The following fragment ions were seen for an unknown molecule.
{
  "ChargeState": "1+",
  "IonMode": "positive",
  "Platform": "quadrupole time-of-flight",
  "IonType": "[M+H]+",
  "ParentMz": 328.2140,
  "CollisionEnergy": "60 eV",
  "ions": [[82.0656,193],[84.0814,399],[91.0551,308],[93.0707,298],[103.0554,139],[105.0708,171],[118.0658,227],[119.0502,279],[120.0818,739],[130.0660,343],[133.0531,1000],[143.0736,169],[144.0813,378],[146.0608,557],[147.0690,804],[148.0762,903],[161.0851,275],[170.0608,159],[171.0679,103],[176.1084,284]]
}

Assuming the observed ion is [M+H]+, M is 328.2140 - 1.0073 = 327.2067 Da.
Entry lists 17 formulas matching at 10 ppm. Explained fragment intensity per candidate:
C15H26FN5O2 -1.0 ppm, 80%
C18H25N5O +2.5 ppm, 100%
C16H30N3O2P -2.6 ppm, 81%
C17H30ClN3O -3.1 ppm, 55%
C15H29N5OS -7.8 ppm, 78%
Of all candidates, C18H25N5O explains the product ions best (+2.5 ppm, RDBE 9).
Explaining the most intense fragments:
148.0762 C9H10NO+, loss of C9H16N4
147.0690 C7H7N4+, loss of C11H19NO
146.0608 C9H8NO+, loss of C9H18N4
133.0531 C6H5N4+, loss of C12H21NO
120.0818 C8H10N+, loss of C10H16N4O
Parts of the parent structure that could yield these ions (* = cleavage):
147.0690 *c1nnn(C2CCNCC2)c1*
Compound: N-ethyl-5-methyl-N-(3-methylphenyl)-1-(piperidin-4-yl)-1H-1,2,3-triazole-4-carboxamide. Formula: C18H25N5O. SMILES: C1CC(n2nnc(C(=O)N(CC)c3cccc(C)c3)c2C)CCN1.
